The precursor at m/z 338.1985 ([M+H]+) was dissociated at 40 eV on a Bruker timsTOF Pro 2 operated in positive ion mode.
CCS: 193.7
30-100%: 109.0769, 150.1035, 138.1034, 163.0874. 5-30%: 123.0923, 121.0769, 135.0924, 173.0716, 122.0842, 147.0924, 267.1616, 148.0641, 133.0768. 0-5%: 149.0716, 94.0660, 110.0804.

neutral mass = 337.1903
precursor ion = C19H24N5O+
fragments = 173.0716 C10H9N2O+, 150.1035 C8H12N3+, 138.1034 C7H12N3+, 135.0924 C8H11N2+, 123.0923 C7H11N2+, 122.0842 C7H10N2+, 121.0769 C7H9N2+, 109.0769 C6H9N2+
formula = C19H23N5O
rdbe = 11
groups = secondary amine, benzene ring, pyrrolidine, pyrazole
smiles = CCc1ccc(-c2noc(C3CNCC3c3cnn(C)c3C)n2)cc1
